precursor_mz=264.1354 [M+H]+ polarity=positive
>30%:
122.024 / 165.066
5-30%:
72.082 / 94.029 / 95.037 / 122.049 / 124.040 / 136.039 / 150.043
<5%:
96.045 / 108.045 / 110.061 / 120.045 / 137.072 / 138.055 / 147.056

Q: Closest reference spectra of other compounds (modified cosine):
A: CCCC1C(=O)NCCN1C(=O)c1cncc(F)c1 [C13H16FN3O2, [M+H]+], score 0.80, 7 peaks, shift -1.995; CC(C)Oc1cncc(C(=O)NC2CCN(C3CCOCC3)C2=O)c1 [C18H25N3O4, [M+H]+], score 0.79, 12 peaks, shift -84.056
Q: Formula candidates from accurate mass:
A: C10H18FN3O4 (0.0 ppm), C12H22ClNO3 (-2.7 ppm), C13H17N3O3 (+4.3 ppm), C10H21N3O3S (-8.5 ppm); 12 CHNOPSFCl formulas within 10 ppm
Q: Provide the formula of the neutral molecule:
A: C13H17N3O3
Q: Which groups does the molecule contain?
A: amide, pyridine, pyrrolidine
Q: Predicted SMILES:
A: CC(NC(=O)c1cncc(O)c1)C(=O)N1CCCC1
Q: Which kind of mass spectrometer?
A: Bruker timsTOF Pro 2
Q: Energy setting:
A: 40 eV
Q: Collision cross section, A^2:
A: 172.4
